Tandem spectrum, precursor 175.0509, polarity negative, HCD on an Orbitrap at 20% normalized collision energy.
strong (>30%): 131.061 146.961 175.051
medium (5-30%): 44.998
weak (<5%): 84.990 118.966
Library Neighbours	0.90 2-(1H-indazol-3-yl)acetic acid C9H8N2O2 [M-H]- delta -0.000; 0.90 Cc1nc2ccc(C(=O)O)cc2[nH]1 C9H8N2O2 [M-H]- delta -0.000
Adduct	[M-H]-
Neutral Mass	176.0586
Candidate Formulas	C9H8N2O2 (-2.3 ppm), C4H9ClN6 (+2.6 ppm)
Formula	C9H8N2O2
Fragments	131.061 C8H7N2-; 44.998 CHO2-
Neutral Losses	CO2 (carbon dioxide) to 131.061
Smiles	C(=O)(O)c1cccc2[nH]c(C)nc12
